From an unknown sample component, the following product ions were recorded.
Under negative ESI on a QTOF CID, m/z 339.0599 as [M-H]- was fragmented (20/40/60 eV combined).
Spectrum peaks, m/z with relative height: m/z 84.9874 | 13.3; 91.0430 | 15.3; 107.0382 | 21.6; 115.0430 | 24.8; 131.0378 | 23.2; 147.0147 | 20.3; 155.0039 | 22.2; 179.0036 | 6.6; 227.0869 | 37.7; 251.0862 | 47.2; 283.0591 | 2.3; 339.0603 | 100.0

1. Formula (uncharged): C13H16N4O3S2
2. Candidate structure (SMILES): CCN(CC)S(=O)(=O)c1ccc(NC(=O)c2cnns2)cc1
